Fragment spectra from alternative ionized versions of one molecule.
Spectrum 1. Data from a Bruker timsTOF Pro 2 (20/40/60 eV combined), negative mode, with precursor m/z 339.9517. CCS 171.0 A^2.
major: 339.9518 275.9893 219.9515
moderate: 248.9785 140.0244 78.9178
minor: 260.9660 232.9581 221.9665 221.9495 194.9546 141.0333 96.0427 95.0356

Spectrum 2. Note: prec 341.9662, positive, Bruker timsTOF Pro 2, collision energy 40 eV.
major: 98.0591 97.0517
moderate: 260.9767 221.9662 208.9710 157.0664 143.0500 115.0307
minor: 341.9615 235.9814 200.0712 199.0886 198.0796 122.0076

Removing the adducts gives 340.9590 from 339.9517 as [M-H]-, 340.9589 from 341.9662 as [M+H]+.
{"formula": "C10H8BrN5O2S", "fragments": "from the [M+H]+ precursor, 122.0076 C6H4NS+; 97.0517 C3H5N4+", "smiles": "Cn1ncnc1NS(=O)(=O)c1cccc(Br)c1C#N", "name": "3-bromo-2-cyano-N-(1-methyl-1H-1,2,4-triazol-5-yl)benzene-1-sulfonamide"}
